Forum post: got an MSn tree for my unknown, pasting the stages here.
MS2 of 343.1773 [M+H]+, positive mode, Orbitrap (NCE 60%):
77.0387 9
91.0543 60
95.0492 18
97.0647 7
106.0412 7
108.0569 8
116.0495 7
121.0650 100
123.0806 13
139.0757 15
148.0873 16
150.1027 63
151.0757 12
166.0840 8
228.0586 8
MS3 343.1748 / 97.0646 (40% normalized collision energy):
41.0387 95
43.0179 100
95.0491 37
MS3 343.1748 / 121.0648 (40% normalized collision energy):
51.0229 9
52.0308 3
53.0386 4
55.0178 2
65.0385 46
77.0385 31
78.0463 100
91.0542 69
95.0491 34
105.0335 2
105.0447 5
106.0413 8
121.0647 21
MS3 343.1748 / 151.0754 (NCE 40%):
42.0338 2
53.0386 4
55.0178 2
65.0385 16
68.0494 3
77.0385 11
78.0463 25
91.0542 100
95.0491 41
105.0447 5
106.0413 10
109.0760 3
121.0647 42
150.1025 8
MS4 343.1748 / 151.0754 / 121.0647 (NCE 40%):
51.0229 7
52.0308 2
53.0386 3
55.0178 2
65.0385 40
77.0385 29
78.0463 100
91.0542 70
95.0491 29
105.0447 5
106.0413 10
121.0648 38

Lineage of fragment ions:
C18H23N4O3+, minus C12H14N4O2 gives C6H9O+
C18H23N4O3+, minus C10H14N4O2 gives C8H9O+
C18H23N4O3+, minus C9H12N4O gives C9H11O2+, minus CH2O gives C8H9O+
Formula	C18H22N4O3
Smiles	COc1ccc(OC)c(CNC(=O)c2ccnc(N3CCCC3)n2)c1
